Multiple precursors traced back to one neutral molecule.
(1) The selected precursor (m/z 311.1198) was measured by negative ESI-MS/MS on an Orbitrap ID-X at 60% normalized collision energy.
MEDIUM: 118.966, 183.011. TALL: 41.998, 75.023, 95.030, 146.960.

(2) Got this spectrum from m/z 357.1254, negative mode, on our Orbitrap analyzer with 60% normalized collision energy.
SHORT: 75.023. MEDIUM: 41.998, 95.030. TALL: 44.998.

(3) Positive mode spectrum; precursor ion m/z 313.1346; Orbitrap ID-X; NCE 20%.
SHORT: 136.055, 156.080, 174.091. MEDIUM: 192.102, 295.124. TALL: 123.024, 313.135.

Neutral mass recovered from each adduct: 312.1271 from 311.1198 as [M-H]-, 312.1272 from 357.1254 as [M+HCOO]-, 312.1273 from 313.1346 as [M+H]+.
Formula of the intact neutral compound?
C18H17FN2O2
What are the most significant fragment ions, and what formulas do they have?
from the [M+H]+ precursor, 295.124 C18H16FN2O+; 123.024 C7H4FO+
Compound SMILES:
O=C(NCC1CC(=O)N(c2ccccc2)C1)c1ccccc1F
